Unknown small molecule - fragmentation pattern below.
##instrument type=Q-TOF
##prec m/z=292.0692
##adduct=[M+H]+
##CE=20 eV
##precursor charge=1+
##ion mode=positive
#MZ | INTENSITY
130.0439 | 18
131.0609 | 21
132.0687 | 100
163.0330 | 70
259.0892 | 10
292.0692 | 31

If [M+H]+ is correct, the neutral compound is 292.0692 - 1.0073 = 291.0619 Da.
Candidates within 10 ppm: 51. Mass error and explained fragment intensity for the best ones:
C13H19Cl2NS +1.4 ppm, 100%
C12H13N5S2 +2.4 ppm, 100%
C8H13N5O5S -6.2 ppm, 100%
Tie-break: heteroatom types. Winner C12H13N5S2 (+2.4 ppm, RDBE 9); runner-up C13H19Cl2NS needs more element kinds.
Reading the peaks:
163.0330 C8H7N2S+, loss of C4H7N3S
132.0687 C8H8N2+, loss of C4H6N3S2
131.0609 C8H7N2+, loss of C4H7N3S2
130.0439 C4H8N3S+, loss of C8H6N2S
Pretty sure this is CN(C)c1nnc(SCc2cccc3nccn23)s1 - formula checks out as C12H13N5S2.
